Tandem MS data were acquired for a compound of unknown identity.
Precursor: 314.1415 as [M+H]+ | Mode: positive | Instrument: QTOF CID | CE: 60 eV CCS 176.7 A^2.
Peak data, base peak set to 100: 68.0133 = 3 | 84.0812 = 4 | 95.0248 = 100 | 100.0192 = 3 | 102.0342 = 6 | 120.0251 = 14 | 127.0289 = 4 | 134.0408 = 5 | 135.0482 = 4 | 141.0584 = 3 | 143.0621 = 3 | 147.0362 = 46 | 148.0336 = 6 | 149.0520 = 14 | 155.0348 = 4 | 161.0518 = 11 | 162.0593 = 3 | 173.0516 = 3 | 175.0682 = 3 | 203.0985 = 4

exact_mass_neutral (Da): 313.1339
Parent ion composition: C16H17FN5O+
What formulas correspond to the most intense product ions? 161.0518 C9H6FN2+; 149.0520 C8H6FN2+; 147.0362 C8H4FN2+; 134.0408 C8H5FN+; 120.0251 C7H3FN+; 102.0342 C7H4N+; 95.0248 C4H3N2O+; 84.0812 C5H10N+
The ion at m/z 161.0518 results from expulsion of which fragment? C7H11N3O
Formula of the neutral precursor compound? C16H16FN5O
Unsaturation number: 11
Identify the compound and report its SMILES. N#Cc1ccc(N2CCCC(NC(=O)c3cn[nH]c3)C2)c(F)c1
